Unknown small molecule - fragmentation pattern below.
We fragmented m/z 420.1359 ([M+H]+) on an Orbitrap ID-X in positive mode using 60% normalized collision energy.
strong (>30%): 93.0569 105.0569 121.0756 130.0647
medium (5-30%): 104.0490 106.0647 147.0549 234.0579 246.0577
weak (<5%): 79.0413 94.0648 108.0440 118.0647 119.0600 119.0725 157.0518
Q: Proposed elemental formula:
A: C23H21N3O3S
Q: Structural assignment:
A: c1cccc(S(=O)(=O)C(CNC(=O)Cc2c[nH]c3ccccc23)c2cccnc2)c1
